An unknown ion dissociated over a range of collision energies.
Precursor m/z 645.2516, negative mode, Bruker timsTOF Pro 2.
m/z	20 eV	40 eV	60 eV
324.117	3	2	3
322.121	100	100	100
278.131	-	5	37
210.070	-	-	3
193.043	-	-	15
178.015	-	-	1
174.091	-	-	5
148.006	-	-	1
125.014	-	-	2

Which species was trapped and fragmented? [2M-H]-
List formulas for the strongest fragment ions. 322.121 C17H21ClNO3-; 278.131 C16H21ClNO-; 193.043 C11H10ClO-
Empirical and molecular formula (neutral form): C17H22ClNO3
2D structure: c1(Cl)cccc(CC(C)(C)C(=O)N2CCC(C(=O)O)CC2)c1
Compound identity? 1-[3-(3-chlorophenyl)-2,2-dimethylpropanoyl]piperidine-4-carboxylic acid
